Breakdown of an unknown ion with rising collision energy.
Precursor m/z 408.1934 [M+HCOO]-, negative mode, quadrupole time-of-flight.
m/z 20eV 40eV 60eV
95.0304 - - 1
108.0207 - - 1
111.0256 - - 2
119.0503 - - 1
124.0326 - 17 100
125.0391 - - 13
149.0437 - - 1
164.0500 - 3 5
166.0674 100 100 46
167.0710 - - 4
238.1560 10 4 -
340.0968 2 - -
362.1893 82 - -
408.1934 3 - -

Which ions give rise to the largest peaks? 362.1893 C19H25FN3O3-; 238.1560 C12H20N3O2-; 166.0674 C9H9FNO-
Based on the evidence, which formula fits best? C19H26FN3O3
Predicted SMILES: O=C(NC1CCOC1C1CCNCC1)N1CCOc2cc(F)ccc2C1
